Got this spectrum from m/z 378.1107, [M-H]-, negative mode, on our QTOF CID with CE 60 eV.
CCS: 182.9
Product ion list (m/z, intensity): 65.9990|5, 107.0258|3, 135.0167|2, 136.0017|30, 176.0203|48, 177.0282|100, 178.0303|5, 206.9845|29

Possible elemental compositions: C15H20F3N3O3S (+0.6 ppm), C18H14FN7O2 (-3.5 ppm), C23H22ClNS (+4.8 ppm), C12H22Cl2F3N5O (+6.9 ppm), C18H16F3N3O3 (+9.5 ppm); 124 CHNOPSFCl formulas within 10 ppm
Molecular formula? C15H20F3N3O3S
Which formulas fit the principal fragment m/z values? 206.9845 C6H2F3N2OS-; 177.0282 C6H4F3N2O-
What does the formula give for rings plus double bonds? 6
Tentative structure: CC(C(=O)NC1CCCCC1)S(=O)Cc1nc(O)cc(C(F)(F)F)n1
